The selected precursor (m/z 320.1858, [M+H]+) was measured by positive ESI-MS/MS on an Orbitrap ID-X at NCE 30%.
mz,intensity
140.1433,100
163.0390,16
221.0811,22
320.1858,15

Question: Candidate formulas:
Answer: C18H25NO4 (+0.5 ppm), C12H26N5O3P (+3.8 ppm), C19H26FNS (+4.8 ppm); 11 CHNOPSFCl formulas within 5 ppm
Question: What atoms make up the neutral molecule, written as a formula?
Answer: C18H25NO4
Question: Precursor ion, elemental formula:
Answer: C18H26NO4+
Question: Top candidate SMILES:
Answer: CC1CCN(CC(C)OC(=O)c2ccc3c(c2)OCCO3)CC1
